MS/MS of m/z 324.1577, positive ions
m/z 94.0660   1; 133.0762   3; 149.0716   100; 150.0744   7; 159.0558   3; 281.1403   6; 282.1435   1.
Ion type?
[M+H]+
Possible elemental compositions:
C16H17N7O (+3.0 ppm), C18H23F2NS (-4.7 ppm), C17H22FNO4 (-8.9 ppm); 35 CHNOPSFCl formulas within 10 ppm
Molecular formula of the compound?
C16H17N7O
Note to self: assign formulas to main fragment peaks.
149.0716 C8H9N2O+, 133.0762 C8H9N2+
Substructure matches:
amide; benzene ring; pyrazole
Which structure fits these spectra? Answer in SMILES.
Cn1nnnc1-c1cccc(NC(=O)c2[nH]nc3c2CCCC3)c1
Chemical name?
N-[3-(1-methyl-1H-1,2,3,4-tetrazol-5-yl)phenyl]-4,5,6,7-tetrahydro-2H-indazole-3-carboxamide
MS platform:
Bruker timsTOF Pro 2
Which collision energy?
40 eV
Collision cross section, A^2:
184.9
